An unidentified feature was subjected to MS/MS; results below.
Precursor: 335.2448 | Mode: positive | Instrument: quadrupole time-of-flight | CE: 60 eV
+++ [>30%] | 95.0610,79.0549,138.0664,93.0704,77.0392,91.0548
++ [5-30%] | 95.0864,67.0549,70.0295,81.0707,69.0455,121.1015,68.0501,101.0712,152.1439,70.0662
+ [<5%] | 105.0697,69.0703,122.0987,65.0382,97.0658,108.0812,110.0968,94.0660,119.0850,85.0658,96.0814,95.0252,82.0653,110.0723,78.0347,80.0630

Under [M+H]+, neutral M equals 335.2448 - 1.0073 = 334.2375 Da.
13 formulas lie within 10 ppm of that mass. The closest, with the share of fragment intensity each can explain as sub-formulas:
C18H30N4O2 +1.9 ppm, 63%
C16H35N2O3P -3.0 ppm, 36%
C11H27FN10O +6.6 ppm, 36%
C14H26N10 +10.0 ppm, 49%
best_formula=C18H30N4O2 ppm_error=+1.9 rdbe=6
Peak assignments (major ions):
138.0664 C6H8N3O+, loss of C12H23NO
95.0864 C7H11+, loss of C11H20N4O2
95.0610 C5H7N2+, loss of C13H24N2O2
93.0704 C7H9+, loss of C11H22N4O2
91.0548 C7H7+, loss of C11H24N4O2
79.0549 C6H7+, loss of C12H24N4O2
77.0392 C6H5+, loss of C12H26N4O2
70.0295 C3H4NO+, loss of C15H27N3O
67.0549 C5H7+, loss of C13H24N4O2
Annotated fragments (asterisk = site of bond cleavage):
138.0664 *C(=O)NCCn1cccn1
95.0610 *CCn1cccn1
79.0549 *C1(*)CCCCC1
70.0295 *CCNC(*)=O
All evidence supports C18H30N4O2 with the connectivity CCOC1CC(N(C)C(=O)NCCn2cccn2)C12CCCCC2.
